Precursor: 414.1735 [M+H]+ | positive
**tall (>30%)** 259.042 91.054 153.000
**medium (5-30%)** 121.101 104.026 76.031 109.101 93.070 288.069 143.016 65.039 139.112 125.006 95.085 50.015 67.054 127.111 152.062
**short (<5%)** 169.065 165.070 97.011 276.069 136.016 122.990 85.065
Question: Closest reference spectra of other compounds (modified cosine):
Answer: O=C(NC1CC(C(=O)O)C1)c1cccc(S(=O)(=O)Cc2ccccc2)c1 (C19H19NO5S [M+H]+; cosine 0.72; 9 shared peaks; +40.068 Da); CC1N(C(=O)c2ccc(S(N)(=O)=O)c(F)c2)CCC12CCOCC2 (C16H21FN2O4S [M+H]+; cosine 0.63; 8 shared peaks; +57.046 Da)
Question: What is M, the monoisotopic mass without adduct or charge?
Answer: 413.1661
Question: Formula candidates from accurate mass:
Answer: C21H21F2N5O2 (-0.3 ppm), C23H27NO4S (+0.3 ppm), C18H30F3NO2S2 (-1.9 ppm), C10H24ClF4N9O2 (-3.7 ppm); 59 CHNOPSFCl formulas within 5 ppm
Question: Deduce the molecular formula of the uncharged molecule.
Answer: C23H27NO4S
Question: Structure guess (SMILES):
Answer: CC1(CNC(=O)c2cccc(S(=O)(=O)Cc3ccccc3)c2)CCOC1C1CC1
Question: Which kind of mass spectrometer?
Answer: Orbitrap ID-X, MSn scans merged into one pseudo-MS2
Question: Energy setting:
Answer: stepped or merged NCE 20/30/40/60
